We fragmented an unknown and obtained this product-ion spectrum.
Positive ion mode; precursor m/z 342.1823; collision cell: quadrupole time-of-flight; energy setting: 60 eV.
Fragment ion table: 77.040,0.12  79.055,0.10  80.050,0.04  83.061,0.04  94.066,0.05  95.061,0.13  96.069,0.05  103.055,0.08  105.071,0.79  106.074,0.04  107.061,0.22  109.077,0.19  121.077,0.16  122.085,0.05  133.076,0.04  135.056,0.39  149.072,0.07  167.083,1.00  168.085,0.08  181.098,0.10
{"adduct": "[M+H]+", "formula": "C19H23N3O3", "smiles": "O=C(Cc1ccc(C)cc1)N1CC(C(=O)OC)C(c2cncn2C)C1"}
